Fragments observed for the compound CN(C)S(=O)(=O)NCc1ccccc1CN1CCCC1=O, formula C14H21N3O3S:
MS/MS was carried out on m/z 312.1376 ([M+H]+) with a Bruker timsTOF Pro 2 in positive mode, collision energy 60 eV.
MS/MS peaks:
105.070 999
103.055 178
77.039 145
79.055 136
118.066 131
117.058 118
91.055 113
187.124 47
Ion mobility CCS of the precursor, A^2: 165.9
